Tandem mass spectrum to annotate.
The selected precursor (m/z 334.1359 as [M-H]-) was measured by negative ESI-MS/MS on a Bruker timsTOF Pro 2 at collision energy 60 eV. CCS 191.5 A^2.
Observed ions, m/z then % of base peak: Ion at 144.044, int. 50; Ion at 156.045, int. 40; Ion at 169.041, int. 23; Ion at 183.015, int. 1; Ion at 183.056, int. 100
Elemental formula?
C20H18FN3O
Can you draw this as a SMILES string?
Cc1ccc(F)cc1CN1CC(C#N)C2(C1)C(=O)Nc1ccccc12
